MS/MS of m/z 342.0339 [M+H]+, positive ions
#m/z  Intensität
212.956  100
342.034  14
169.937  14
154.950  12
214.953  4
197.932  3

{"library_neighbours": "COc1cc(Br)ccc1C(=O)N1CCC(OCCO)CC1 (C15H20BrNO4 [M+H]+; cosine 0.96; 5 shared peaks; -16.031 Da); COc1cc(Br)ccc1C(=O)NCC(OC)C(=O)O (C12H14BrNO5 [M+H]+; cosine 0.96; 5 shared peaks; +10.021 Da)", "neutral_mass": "341.0263", "formula": "C14H16BrNO4", "smiles": "COc1cc(Br)ccc1C(=O)N1CCC(C(=O)O)CC1", "name": "1-(4-bromo-2-methoxybenzoyl)piperidine-4-carboxylic acid", "instrument": "Bruker timsTOF Pro 2", "collision_energy": "20/40/60 eV combined", "ccs": "169.8"}
